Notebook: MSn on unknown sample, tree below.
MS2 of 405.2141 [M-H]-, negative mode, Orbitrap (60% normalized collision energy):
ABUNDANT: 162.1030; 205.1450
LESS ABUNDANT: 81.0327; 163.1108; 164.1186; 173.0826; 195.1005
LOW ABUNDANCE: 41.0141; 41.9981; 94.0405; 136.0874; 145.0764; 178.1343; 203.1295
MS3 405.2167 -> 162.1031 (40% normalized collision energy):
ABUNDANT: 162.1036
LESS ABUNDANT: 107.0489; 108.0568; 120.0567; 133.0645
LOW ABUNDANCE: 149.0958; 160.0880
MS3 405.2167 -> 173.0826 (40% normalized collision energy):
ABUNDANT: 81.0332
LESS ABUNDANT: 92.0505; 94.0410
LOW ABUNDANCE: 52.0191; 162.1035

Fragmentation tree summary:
C21H25N8O- -(C12H13N5O)-> C9H12N3-
C21H25N8O- -(C12H16N4O)-> C9H9N4-
{"formula": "C21H26N8O", "smiles": "c1cnccc1Cn1ccc(NC(=O)N2CCn3c(C4CCCC4)nnc3C2C)n1"}
